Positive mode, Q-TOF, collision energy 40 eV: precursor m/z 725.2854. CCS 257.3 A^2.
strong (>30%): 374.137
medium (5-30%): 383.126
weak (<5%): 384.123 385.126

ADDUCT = [2M+Na]+
NEUTRAL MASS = 351.1471
FORMULA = C21H21NO4
PRECURSOR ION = C42H42N2NaO8+
